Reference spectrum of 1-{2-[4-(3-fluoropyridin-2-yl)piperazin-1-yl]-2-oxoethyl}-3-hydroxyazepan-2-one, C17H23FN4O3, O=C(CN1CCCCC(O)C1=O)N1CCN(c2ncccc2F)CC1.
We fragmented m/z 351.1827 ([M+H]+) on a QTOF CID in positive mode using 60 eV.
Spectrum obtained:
ProductMz  Rel. Int.
67.0546    6.9
70.0657    21.1
85.0652    38.4
86.0972    3.0
96.0807    7.3
114.0914   100.0
139.0672   19.4
142.0868   6.7
